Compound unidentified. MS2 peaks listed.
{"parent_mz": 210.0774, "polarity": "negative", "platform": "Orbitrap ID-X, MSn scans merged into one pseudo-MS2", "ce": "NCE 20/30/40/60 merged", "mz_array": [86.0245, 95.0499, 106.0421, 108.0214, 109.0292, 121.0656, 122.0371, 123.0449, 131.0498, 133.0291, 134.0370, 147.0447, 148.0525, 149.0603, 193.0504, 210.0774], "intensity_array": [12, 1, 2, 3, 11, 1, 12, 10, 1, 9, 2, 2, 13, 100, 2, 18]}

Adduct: [M-H]-
Formula: C10H13NO4
Name: methyldopa
Smiles: CC(N)(Cc1ccc(O)c(O)c1)C(=O)O
